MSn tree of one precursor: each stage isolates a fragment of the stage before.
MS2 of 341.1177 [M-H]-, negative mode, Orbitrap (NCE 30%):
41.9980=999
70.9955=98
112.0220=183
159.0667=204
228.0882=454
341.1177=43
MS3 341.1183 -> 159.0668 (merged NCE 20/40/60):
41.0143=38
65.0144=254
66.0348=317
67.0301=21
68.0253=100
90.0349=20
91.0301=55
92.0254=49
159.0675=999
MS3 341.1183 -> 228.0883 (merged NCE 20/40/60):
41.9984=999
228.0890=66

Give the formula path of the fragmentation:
C16H17N6OS- -(C8H10N2OS)-> C8H7N4-
C16H17N6OS- -(C5H7NS)-> C11H10N5O-
Q: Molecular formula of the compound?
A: C16H18N6OS
Q: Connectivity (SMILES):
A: O=C(NCCNc1cc(-n2cccc2)ncn1)c1sc(C)nc1C
